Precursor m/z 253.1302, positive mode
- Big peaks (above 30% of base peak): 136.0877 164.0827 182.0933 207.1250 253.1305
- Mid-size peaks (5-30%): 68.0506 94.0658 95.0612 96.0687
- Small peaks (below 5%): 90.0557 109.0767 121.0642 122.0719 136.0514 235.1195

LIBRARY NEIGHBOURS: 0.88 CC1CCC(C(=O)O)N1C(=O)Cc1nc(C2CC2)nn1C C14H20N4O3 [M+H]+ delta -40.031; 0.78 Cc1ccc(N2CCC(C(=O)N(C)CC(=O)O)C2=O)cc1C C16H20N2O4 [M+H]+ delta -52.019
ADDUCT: [M+H]+
FORMULA: C11H16N4O3
FRAGMENTS: 235.1195 C11H15N4O2+; 207.1250 C10H15N4O+; 164.0827 C8H10N3O+; 136.0877 C7H10N3+; 136.0514 C6H6N3O+; 68.0506 C4H6N+
NEUTRAL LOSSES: H2O (water) to 235.1195; CH2O2 (formic acid (or H2O + CO)) to 207.1250
SMILES: CN(CC(=O)O)C(=O)Cc1nc(C2CC2)nn1C
INSTRUMENT: Bruker timsTOF Pro 2
COLLISION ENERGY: stepped 20/40/60 eV
CCS: 157.9
